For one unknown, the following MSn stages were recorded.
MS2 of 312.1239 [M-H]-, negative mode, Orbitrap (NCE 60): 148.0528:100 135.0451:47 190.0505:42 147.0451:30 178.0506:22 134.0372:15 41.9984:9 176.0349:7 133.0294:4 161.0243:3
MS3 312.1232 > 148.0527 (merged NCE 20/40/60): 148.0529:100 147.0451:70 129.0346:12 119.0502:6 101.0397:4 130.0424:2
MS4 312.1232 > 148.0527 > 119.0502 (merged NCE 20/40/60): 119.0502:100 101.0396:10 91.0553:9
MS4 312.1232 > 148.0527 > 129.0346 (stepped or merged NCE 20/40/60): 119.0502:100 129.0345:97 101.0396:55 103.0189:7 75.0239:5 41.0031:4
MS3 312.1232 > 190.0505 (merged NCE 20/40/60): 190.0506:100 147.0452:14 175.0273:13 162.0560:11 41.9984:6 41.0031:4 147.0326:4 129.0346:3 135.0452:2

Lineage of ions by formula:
C18H18NO4- -(C9H10NO2)-> C9H8O2- -(CHO)-> C8H7O-
C18H18NO4- -(C9H10NO2)-> C9H8O2- -(H3O)-> C9H5O-
C18H18NO4- -(C8H10O)-> C10H8NO3-
1. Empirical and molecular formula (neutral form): C18H19NO4
2. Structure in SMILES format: COc1cc(C=CC(=O)NCCc2ccc(O)cc2)ccc1O
3. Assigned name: N-trans-Feruloyltyramine
4. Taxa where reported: Piper nigrum, Tinospora crispa, Capsicum annuum and others
